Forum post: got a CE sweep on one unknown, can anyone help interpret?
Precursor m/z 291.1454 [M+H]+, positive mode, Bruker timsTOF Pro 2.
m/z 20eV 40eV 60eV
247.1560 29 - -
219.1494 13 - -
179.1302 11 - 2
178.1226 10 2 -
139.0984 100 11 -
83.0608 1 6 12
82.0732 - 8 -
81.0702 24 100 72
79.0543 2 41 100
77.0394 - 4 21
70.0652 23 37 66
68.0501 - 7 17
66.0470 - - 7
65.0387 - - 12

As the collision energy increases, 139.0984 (C6H11N4+) gives way to 79.0543 (C6H7+) as the dominant ion.
{"fragments": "247.1560 C13H19N4O+; 179.1302 C9H15N4+; 139.0984 C6H11N4+; 81.0702 C6H9+; 79.0543 C6H7+; 77.0394 C6H5+; 70.0652 C4H8N+; 68.0501 C4H6N+", "formula": "C14H18N4O3", "smiles": "O=C(O)c1cn(C2CCN(C(=O)C3CC=CCC3)C2)nn1"}
